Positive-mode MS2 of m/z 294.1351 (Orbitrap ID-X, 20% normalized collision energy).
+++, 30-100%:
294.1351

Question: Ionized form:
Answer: [M+H]+
Question: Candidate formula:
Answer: C16H15N5O
Question: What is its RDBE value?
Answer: 12
